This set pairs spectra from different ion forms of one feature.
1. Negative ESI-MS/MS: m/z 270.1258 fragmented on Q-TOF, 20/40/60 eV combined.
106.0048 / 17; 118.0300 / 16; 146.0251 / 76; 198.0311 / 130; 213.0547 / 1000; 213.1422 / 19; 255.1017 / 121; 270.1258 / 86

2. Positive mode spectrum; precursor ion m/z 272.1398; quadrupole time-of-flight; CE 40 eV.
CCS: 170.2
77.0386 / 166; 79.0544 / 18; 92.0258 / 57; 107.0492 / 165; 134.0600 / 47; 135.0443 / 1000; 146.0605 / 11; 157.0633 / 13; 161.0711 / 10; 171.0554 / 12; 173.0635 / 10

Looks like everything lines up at 271.1331 from 270.1258 as [M-H]-; 271.1325 from 272.1398 as [M+H]+ neutral.
formula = C15H17N3O2
fragments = from the [M-H]- precursor, 255.1017 C14H13N3O2-; 213.0547 C11H7N3O2-; 198.0311 C10H4N3O2-
smiles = COc1ccc(-c2nc(C#N)c(NCC(C)C)o2)cc1
